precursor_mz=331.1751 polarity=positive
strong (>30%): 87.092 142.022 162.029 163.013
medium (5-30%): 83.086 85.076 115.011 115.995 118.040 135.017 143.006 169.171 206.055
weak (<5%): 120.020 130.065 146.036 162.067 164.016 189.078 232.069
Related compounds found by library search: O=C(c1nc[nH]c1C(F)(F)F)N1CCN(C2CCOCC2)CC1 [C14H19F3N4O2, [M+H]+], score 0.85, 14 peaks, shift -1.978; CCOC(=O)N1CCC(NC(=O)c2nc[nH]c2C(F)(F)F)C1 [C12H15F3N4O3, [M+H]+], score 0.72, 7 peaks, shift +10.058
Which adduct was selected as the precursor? [M+H]+
Formula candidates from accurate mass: C10H27FN6OS2 (+1.9 ppm), C17H30O2S2 (-2.7 ppm), C15H21F3N4O (+3.3 ppm), C12H28ClFN4OS (+6.6 ppm), C11H28Cl2N6O (-7.1 ppm); 41 CHNOPSFCl formulas within 10 ppm
Assigned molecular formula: C15H21F3N4O
Annotated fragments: 163.013 C5H2F3N2O+; 162.029 C5H3F3N3+; 143.006 C5HF2N2O+; 135.017 C4H2F3N2+; 87.092 C4H11N2+
How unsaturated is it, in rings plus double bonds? 6
Substance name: 1-cyclohexyl-4-[5-(trifluoromethyl)-1H-imidazole-4-carbonyl]piperazine
Tentative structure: O=C(c1nc[nH]c1C(F)(F)F)N1CCN(C2CCCCC2)CC1
Instrument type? Bruker timsTOF Pro 2
Which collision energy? 60 eV
CCS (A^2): 176.8
